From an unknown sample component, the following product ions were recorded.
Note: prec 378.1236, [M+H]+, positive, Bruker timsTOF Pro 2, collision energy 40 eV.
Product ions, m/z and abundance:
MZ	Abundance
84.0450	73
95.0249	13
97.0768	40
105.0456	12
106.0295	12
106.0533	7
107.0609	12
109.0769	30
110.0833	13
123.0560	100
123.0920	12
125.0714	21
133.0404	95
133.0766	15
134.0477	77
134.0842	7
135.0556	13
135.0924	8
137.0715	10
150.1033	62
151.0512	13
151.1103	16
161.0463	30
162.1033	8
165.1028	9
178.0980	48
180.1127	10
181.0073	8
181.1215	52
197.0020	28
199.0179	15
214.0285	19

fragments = 133.0404 C7H5N2O+, 123.0560 C6H7N2O+, 84.0450 C4H6NO+
formula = C16H19N5O4S
rdbe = 10
groups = sulfonamide, pyridine, pyrazole
smiles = CCn1cc(C2OCCC2NS(=O)(=O)c2cnc3onc(C)c3c2)cn1
